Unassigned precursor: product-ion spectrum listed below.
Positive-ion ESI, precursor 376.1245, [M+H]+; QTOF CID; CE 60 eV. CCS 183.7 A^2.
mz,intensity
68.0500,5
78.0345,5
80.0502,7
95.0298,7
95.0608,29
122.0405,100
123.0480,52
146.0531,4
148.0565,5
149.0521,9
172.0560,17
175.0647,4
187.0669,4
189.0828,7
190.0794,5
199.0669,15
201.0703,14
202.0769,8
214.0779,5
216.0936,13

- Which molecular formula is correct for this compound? C17H18FN5O2S
- Assigned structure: Cc1c(S(=O)(=O)Nc2c(-c3cccc(F)c3)n[nH]c2C2CC2)cnn1C
